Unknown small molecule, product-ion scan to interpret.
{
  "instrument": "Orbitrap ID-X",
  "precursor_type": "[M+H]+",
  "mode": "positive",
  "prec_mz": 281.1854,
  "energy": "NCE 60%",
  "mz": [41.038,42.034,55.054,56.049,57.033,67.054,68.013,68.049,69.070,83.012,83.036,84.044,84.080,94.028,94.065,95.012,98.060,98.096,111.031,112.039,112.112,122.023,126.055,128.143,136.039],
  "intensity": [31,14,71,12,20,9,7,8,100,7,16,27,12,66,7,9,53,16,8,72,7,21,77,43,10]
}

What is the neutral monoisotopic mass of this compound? 280.1787. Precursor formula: C15H25N2O3+. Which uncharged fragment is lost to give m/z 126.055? C9H17NO. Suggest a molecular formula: C15H24N2O3. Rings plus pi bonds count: 5. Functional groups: amide; methoxy. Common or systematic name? 1-(4-ethylazepan-1-yl)-3-(3-methoxy-1,2-oxazol-5-yl)propan-1-one. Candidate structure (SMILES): CCC1CCCN(C(=O)CCc2cc(OC)no2)CC1.
